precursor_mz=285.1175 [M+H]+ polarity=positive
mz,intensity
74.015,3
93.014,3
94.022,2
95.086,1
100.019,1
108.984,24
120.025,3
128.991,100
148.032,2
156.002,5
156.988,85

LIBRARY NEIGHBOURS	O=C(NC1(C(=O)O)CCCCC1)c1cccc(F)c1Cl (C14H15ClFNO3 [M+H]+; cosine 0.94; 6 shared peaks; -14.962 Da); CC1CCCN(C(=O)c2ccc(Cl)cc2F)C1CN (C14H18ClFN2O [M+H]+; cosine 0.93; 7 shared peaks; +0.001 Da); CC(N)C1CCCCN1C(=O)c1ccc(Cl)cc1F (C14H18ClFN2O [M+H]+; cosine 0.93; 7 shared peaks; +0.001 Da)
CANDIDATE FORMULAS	C11H19ClF2N2O2 (-0.3 ppm), C14H18ClFN2O (+3.7 ppm), C9H18F2N4O2S (-5.7 ppm), C11H22ClFN2OS (-8.2 ppm); 27 CHNOPSFCl formulas within 10 ppm
FORMULA	C14H18ClFN2O
PRECURSOR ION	C14H19ClFN2O+
FRAGMENTS	156.002 C7H4ClFN+; 128.991 C6H3ClF+; 120.025 C7H3FN+; 108.984 C6H2Cl+; 93.014 C6H2F+; 74.015 C6H2+
SMILES	O=C(NC(CN)C1CCCC1)c1ccc(F)cc1Cl
INSTRUMENT	Bruker timsTOF Pro 2
COLLISION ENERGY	60 eV
CCS	166.7
